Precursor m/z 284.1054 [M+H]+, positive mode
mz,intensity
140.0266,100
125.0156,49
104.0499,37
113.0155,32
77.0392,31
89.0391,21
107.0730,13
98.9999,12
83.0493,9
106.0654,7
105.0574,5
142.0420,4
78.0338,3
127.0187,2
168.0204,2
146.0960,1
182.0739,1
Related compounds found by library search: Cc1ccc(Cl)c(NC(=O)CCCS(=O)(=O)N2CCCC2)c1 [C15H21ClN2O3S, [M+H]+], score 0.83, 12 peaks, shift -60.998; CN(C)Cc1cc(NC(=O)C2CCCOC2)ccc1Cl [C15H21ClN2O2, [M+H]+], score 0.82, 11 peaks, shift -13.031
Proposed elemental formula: C14H18ClNO3
Give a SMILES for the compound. N(C(=O)CC(C)(C)CC(=O)O)c1ccc(C)c(Cl)c1
Instrument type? Bruker timsTOF Pro 2
Collision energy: 60 eV
